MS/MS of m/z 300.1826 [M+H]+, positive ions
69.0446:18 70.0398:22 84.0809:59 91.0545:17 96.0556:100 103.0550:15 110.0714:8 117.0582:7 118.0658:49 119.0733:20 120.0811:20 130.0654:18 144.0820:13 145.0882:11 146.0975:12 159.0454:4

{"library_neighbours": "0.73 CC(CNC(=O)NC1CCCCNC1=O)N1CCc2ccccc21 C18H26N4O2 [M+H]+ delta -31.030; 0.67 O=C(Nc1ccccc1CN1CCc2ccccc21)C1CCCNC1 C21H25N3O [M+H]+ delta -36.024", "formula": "C16H21N5O", "fragments": "118.0658 C8H8N+; 96.0556 C4H6N3+; 84.0809 C5H10N+", "diagnostic_ions": "91.0545 = benzyl/tropylium", "smiles": "CC(CNC(=O)C(C)n1cncn1)N1CCc2ccccc21", "name": "N-[2-(2,3-dihydro-1H-indol-1-yl)propyl]-2-(1H-1,2,4-triazol-1-yl)propanamide", "instrument": "Bruker timsTOF Pro 2", "collision_energy": "60 eV", "ccs": "170.7"}
